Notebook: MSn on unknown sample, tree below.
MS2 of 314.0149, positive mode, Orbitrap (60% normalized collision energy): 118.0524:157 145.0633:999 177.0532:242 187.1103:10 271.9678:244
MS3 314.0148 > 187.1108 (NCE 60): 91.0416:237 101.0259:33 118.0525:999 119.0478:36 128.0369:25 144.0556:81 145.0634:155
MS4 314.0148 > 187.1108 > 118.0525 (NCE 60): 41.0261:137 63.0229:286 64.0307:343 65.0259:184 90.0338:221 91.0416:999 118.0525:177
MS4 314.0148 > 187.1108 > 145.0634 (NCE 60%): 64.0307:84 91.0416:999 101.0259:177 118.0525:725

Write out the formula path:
C11H13IN3+ -(I)-> C11H13N3+ -(C3H6)-> C8H7N3+
Q: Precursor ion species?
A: [M+H]+
Q: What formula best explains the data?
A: C11H12IN3
Q: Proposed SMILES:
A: CC(C)Nc1ncnc2ccc(I)cc12
